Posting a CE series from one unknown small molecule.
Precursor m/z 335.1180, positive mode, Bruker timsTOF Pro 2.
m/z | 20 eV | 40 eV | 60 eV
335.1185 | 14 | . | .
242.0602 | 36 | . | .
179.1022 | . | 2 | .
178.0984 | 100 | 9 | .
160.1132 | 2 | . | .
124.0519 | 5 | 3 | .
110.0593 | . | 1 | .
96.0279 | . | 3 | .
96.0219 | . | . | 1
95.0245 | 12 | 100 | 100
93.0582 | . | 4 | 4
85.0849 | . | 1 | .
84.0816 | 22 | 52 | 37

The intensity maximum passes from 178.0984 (C9H12N3O+) at low energy to 95.0245 (C4H3N2O+) at high energy.
- What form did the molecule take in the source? [M+H]+
- List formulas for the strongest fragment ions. 242.0602 C9H12N3O3S+; 178.0984 C9H12N3O+; 95.0245 C4H3N2O+; 84.0816 C5H10N+
- Identify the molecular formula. C15H18N4O3S
- Any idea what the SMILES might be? O=C(c1cc[nH]n1)N1CCCC(S(=O)(=O)Nc2ccccc2)C1
